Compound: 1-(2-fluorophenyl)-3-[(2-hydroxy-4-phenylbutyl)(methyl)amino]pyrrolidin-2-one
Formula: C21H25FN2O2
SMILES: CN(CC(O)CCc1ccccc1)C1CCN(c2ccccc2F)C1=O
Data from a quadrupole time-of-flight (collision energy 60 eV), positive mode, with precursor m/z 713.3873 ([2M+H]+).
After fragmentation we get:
129.0690 56
131.0825 47
131.0869 164
188.1453 105
206.1540 442
221.1087 187
339.1863 999
CCS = 258.6
